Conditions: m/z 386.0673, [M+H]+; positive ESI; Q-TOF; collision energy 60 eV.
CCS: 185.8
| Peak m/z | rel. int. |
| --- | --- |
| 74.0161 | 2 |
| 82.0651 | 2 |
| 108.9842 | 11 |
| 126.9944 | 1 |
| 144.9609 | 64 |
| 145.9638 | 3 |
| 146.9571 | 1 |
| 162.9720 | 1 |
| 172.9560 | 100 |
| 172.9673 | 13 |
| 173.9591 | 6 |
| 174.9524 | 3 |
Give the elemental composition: C16H17Cl2N3O4. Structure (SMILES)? C1COCCC1(NC(=O)c1ccc(Cl)cc1Cl)c1nc(COC)no1.
